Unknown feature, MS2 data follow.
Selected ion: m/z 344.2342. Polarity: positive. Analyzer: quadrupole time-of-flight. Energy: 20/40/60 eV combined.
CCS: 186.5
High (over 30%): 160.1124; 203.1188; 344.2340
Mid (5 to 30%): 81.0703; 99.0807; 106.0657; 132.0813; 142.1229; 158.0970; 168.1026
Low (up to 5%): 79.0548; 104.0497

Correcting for [M+H]+, the parent compound comes out at 344.2342 - 1.0073 = 343.2269 Da.
Q: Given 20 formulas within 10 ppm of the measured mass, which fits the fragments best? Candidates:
C11H31FN7O2P +2.4 ppm, 55%
C20H29N3O2 +2.8 ppm, 100%
C10H27F2N9O2 +3.9 ppm, 81%
C15H30ClN7 +5.2 ppm, 55%
C13H26FN9O +7.3 ppm, 50%
Formula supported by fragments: C20H29N3O2, +2.8 ppm, RDBE 8.
Assigned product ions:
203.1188 C12H15N2O+, loss of C8H15NO
168.1026 C9H14NO2+, loss of C11H16N2
160.1124 C11H14N+, loss of C9H16N2O2
158.0970 C11H12N+, loss of C9H18N2O2
142.1229 C8H16NO+, loss of C12H14N2O
132.0813 C9H10N+, loss of C11H20N2O2
106.0657 C7H8N+, loss of C13H22N2O2
99.0807 C6H11O+, loss of C14H19N3O
81.0703 C6H9+, loss of C14H21N3O2
Possible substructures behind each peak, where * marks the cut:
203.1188 *C(=O)NC1CCN(c2ccccc2)CC1
168.1026 *C(=O)N1CCOC2(CCCC2)C1
160.1124 *C1CCN(c2ccccc2)CC1
158.0970 *C1CCN(c2ccccc2)CC1
Record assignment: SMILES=O=C(NC1CCN(c2ccccc2)CC1)N1CCOC2(CCCC2)C1; formula=C20H29N3O2
